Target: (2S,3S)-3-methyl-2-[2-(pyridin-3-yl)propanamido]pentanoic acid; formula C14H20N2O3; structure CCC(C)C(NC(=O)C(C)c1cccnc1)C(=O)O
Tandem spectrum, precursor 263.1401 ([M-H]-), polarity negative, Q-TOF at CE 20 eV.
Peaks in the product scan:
over 30% | 130.0870 [C6H12NO2-], 263.1412 [C14H19N2O3-]
5 to 30% | 106.0665 [C7H8N-], 219.1500 [C13H19N2O-]
